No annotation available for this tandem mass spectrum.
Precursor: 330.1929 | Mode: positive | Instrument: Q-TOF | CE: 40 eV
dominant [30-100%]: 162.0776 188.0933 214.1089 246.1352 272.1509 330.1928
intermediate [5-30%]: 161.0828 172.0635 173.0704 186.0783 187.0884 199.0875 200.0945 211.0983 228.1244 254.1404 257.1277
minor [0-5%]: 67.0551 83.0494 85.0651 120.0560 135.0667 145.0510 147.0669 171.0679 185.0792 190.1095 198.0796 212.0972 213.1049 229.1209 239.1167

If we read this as [M+H]+, the neutral should be 330.1929 - 1.0073 = 329.1856 Da.
Searched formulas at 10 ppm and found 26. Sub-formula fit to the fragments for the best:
C17H23N5O2 +1.4 ppm, 98%
C15H28N3O3P -3.7 ppm, 93%
C16H28ClN3O2 -4.2 ppm, 90%
C16H27NO6 +5.4 ppm, 83%
Assigned: C17H23N5O2; ppm error +1.4; rings + double bonds 9.
How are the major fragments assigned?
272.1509 C14H18N5O+, loss of C3H6O
254.1404 C14H16N5+, loss of C3H8O2
246.1352 C12H16N5O+, loss of C5H8O
228.1244 C12H14N5+, loss of C5H10O2
214.1089 C11H12N5+, loss of C6H12O2
188.0933 C9H10N5+, loss of C8H14O2
186.0783 C9H8N5+, loss of C8H16O2
172.0635 C8H6N5+, loss of C9H18O2
162.0776 C7H8N5+, loss of C10H16O2
Fragment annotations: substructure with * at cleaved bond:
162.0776 *Nc1nc2cccnc2nc1N*
We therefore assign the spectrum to OCC1CC(Nc2nc3cccnc3nc2NC2CC(CO)C2)C1, a compound of formula C17H23N5O2.
